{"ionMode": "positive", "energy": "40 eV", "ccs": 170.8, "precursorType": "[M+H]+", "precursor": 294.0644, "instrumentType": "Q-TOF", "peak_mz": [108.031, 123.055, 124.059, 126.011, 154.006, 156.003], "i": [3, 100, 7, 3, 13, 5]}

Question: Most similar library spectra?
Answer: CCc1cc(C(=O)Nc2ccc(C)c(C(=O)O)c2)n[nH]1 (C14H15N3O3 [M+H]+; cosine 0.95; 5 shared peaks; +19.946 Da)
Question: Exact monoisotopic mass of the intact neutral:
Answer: 293.0567
Question: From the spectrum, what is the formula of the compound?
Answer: C13H12ClN3O3
Question: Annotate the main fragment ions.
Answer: 154.006 C7H5ClNO+; 126.011 C6H5ClN+; 123.055 C6H7N2O+
Question: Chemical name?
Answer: 2-chloro-4-(5-ethyl-1H-pyrazole-3-amido)benzoic acid
Question: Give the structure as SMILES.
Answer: CCc1cc(C(=O)Nc2ccc(C(=O)O)c(Cl)c2)n[nH]1
